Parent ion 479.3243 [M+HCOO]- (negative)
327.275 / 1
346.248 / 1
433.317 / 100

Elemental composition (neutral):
C24H42N4O3
Q: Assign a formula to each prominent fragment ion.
433.317 C24H41N4O3-
Structure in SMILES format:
CCCC(=O)NC(Cc1ccc(O)cc1)C(=O)NCCCCCCCNCCCCN
Chemical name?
Philanthotoxin-74
Instrument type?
Orbitrap ID-X
CE:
NCE 20%
